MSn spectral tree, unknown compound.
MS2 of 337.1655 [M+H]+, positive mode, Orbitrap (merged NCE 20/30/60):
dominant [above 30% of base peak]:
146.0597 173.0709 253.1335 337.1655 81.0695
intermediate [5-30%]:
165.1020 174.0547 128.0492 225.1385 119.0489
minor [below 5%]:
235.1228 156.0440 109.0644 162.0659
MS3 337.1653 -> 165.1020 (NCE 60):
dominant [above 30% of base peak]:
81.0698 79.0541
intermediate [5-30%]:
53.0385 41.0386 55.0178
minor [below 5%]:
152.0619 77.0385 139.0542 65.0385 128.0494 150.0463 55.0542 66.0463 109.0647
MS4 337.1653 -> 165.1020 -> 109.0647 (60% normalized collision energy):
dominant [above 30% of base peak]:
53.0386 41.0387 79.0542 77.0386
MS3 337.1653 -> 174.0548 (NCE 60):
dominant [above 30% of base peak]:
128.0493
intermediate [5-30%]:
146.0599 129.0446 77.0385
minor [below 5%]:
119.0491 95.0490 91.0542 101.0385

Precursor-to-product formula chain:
C19H21N4O2+ -(C10H8N2O)-> C9H13N2O+ -(C2H4N2)-> C7H9O+
- Empirical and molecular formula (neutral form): C19H20N4O2
- Which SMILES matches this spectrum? Cc1noc(C2(NC(=O)c3ccc4ccccc4n3)CCCCC2)n1
- Substance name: N-[1-(3-methyl-1,2,4-oxadiazol-5-yl)cyclohexyl]quinoline-2-carboxamide
